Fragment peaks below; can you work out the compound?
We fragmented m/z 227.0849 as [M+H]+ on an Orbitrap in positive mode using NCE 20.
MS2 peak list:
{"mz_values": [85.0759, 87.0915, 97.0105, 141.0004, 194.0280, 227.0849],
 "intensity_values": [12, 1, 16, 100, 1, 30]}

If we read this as [M+H]+, the neutral should be 227.0849 - 1.0073 = 226.0776 Da.
How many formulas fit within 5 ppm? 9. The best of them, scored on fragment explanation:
C10H14N2O2S +0.1 ppm, 99%
C5H15ClN6S +3.9 ppm, 10%
C7H15FN2O3S -4.9 ppm, 11%
Highest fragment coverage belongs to C10H14N2O2S, which deviates by +0.1 ppm and has RDBE 5.
Top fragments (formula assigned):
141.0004 C6H5O2S+, loss of C4H10N2
97.0105 C5H5S+, loss of C5H10N2O2
85.0759 C4H9N2+, loss of C6H6O2S
Explained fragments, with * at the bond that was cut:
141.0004 *Cc1ccc(C(=O)O)s1
97.0105 *Cc1ccc(*)s1
85.0759 *N1CCNCC1
All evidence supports C10H14N2O2S with the connectivity O=C(O)c1ccc(CN2CCNCC2)s1.
